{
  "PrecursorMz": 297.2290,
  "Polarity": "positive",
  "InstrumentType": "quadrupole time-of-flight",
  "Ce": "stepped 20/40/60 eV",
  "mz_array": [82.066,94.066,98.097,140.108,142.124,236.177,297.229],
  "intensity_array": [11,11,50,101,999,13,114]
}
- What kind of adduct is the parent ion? [M+H]+
- what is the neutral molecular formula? C15H28N4O2
- Chemical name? 2-(4-{[methyl({[5-(propan-2-yl)-1,2,4-oxadiazol-3-yl]methyl})amino]methyl}piperidin-1-yl)ethan-1-ol
- Proposed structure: C(CO)N1CCC(CN(C)Cc2noc(C(C)C)n2)CC1
